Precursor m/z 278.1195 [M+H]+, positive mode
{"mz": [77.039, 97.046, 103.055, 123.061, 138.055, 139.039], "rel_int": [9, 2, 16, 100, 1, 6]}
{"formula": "C15H16FNO3", "fragments": "139.039 C7H7O3+; 123.061 C8H8F+; 103.055 C8H7+", "name": "N-[(3-fluoro-4-methylphenyl)methyl]-5-(hydroxymethyl)-3-methylfuran-2-carboxamide", "smiles": "Cc1ccc(CNC(=O)c2oc(CO)cc2C)cc1F", "instrument": "Bruker timsTOF Pro 2", "collision_energy": "40 eV", "ccs": "167.9"}
